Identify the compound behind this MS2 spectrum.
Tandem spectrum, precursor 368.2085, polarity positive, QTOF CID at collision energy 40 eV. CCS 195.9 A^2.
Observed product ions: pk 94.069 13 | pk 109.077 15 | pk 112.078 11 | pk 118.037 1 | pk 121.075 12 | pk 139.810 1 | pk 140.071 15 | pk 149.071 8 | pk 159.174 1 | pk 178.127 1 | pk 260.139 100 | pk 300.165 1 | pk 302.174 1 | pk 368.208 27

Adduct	[M+H]+
Formula	C20H25N5O2
Smiles	C1CC(C(=O)Nc2ccc(C)cn2)CCN1C(=O)C1CCn2cncc2C1
Name	1-{5H,6H,7H,8H-imidazo[1,5-a]pyridine-7-carbonyl}-N-(5-methylpyridin-2-yl)piperidine-4-carboxamide
